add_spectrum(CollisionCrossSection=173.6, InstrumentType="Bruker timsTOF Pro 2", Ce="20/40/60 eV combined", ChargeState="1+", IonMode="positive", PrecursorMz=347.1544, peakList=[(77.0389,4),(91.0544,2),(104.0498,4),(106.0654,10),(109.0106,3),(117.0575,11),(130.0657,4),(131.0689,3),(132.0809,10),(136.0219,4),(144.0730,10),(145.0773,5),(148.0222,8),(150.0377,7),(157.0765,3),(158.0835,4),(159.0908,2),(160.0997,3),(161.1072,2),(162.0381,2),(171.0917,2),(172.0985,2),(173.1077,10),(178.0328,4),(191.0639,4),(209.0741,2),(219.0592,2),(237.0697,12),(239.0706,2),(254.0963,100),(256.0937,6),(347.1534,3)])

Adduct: [M+H]+
Formula: C17H22N4O2S
Fragments: 254.0963 C11H16N3O2S+; 237.0697 C11H13N2O2S+; 117.0575 C8H7N+
Rdbe: 9
Groups: tertiary amine, aniline nitrogen, sulfonamide, benzene ring, pyridine, piperazine
Smiles: NS(=O)(=O)c1ccccc1N1CCN(CCc2ccncc2)CC1
